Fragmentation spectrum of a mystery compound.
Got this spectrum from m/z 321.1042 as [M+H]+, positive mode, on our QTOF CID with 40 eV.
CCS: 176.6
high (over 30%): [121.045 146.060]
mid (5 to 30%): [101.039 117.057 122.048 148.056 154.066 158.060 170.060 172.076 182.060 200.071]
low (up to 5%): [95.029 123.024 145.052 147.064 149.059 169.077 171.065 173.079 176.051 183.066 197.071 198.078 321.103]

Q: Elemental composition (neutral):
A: C19H13FN2O2
Q: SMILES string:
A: c1ccc2cc(OCc3coc(-c4cccc(F)c4)n3)ccc2n1
